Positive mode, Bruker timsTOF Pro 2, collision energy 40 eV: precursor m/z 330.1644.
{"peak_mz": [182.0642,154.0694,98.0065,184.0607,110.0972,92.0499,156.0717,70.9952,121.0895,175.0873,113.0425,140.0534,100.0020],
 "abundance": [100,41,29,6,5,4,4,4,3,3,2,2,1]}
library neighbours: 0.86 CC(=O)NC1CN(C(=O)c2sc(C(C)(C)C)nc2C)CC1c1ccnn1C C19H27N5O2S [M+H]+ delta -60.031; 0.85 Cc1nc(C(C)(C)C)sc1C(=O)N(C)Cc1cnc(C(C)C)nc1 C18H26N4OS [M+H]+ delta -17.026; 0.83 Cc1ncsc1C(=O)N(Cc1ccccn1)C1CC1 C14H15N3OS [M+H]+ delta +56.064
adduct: [M+H]+
formula: C18H23N3OS
fragments: 182.0642 C9H12NOS+, 154.0694 C8H12NS+, 98.0065 C4H4NS+, 92.0499 C6H6N+
smiles: Cc1nc(C(C)(C)C)sc1C(=O)N(Cc1ccccn1)C1CC1
